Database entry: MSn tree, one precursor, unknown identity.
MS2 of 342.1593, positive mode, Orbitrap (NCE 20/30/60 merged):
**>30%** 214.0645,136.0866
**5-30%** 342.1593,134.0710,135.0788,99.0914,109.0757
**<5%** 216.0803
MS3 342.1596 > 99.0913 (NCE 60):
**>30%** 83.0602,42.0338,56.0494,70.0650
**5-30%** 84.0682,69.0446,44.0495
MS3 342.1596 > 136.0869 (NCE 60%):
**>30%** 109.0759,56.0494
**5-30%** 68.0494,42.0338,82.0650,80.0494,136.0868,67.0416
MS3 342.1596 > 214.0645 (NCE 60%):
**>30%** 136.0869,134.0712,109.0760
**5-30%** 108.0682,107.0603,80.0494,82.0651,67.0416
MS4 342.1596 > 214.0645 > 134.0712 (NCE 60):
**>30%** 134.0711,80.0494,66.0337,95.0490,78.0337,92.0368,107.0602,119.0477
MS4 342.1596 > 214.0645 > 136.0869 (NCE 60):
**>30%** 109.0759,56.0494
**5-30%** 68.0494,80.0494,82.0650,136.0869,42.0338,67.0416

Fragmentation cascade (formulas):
C14H24N5O3S+ -(C9H13N3O3S)-> C5H11N2+
C14H24N5O3S+ -(C7H14N2O3S)-> C7H10N3+
C14H24N5O3S+ -(C6H12N2O)-> C8H12N3O2S+ -(CH4O2S)-> C7H8N3+
C14H24N5O3S+ -(C6H12N2O)-> C8H12N3O2S+ -(CH2O2S)-> C7H10N3+
Question: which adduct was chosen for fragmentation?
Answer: [M+H]+
Question: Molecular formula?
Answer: C14H23N5O3S
Question: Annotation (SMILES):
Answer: C1(C(=O)N2CCN(C)CC2)c2cnn(C)c2CCN1S(C)(=O)=O
